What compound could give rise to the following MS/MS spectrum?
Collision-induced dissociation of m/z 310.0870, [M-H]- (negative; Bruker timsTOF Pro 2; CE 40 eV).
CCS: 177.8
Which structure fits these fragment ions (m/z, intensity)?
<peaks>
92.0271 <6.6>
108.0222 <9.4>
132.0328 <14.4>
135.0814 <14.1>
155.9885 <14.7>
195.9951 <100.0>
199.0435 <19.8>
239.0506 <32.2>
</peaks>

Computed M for [M-H]-: 310.0870 + 1.0073 = 311.0943
Against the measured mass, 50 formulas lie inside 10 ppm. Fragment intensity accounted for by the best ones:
C13H17N3O4S +1.0 ppm, 100%
C16H14ClN5 +1.6 ppm, 93%
C8H18ClN7O2S +3.7 ppm, 100%
Coverage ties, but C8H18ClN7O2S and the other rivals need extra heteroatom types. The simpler C13H17N3O4S is right (+1.0 ppm; RDBE 7).
Formulas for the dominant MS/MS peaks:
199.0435 C9H11O3S-, loss of C4H5N3O
155.9885 C4H2N3O2S-, loss of C9H14O2
135.0814 C9H11O-, loss of C4H5N3O3S
92.0271 C4H2N3-, loss of C9H14O4S
Substructures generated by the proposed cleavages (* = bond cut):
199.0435 *S(=O)(=O)c1ccc(OC(C)C)cc1
135.0814 *c1ccc(OC(C)C)cc1
On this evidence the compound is N-(5-ethyl-1,3,4-oxadiazol-2-yl)-4-(propan-2-yloxy)benzene-1-sulfonamide (C13H17N3O4S), SMILES CCc1nnc(NS(=O)(=O)c2ccc(OC(C)C)cc2)o1.
